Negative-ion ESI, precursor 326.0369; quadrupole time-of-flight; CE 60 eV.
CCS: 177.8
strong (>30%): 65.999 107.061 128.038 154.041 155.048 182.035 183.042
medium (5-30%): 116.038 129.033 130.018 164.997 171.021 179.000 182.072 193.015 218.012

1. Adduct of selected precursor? [M-H]-
2. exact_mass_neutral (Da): 327.0444
3. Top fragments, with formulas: 107.061 C6H7N2-
4. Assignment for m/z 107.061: C6H7N2-
5. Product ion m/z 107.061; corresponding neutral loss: C7H6ClNO3S
6. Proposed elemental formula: C13H14ClN3O3S
7. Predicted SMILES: COc1cc(NS(=O)(=O)c2cnc3n2CCC3)ccc1Cl
